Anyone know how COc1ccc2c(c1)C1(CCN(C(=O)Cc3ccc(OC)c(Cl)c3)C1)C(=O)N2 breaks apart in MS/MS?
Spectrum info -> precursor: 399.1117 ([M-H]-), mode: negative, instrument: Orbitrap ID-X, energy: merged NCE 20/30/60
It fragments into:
160.0399 : 20.0 <C9H6NO2-> | 181.0053 : 2.8 <C9H6ClO2-> | 202.0741 : 88.9 <C11H10N2O2-> | 217.0975 : 100.0 <C12H13N2O2-> | 399.1122 : 4.1 <C21H20ClN2O4->
